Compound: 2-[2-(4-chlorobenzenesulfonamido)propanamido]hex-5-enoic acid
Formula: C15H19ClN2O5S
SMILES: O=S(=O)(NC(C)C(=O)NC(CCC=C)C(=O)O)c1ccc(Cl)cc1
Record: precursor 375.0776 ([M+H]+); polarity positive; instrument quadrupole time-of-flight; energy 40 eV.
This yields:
m=84.0812 i=29.3 / m=111.0001 i=45.5 / m=130.0867 i=3.5 / m=139.0066 i=9.0 / m=174.9621 i=100.0 / m=218.0053 i=26.8
